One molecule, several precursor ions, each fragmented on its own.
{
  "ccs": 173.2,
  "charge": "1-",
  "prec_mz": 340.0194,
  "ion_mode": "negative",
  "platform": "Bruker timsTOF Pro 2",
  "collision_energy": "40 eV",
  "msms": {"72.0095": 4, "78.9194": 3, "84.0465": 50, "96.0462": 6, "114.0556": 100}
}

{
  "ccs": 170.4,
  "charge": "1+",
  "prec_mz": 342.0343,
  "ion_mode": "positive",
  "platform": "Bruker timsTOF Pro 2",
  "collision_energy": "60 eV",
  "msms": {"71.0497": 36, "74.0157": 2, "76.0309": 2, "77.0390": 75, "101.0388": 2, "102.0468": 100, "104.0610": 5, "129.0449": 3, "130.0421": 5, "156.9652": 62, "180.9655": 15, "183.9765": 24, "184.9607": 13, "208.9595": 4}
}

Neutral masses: 341.0267 from 340.0194 as [M-H]-, 341.0270 from 342.0343 as [M+H]+.
- Molecular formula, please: C14H16BrNO4
- Major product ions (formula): from the [M+H]+ precursor, 183.9765 C7H7BrN+, 156.9652 C6H6Br+, 102.0468 C8H6+, 77.0390 C6H5+, 71.0497 C4H7O+
- Translate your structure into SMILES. O=C(O)CC(NC(=O)C1CCCO1)c1cccc(Br)c1
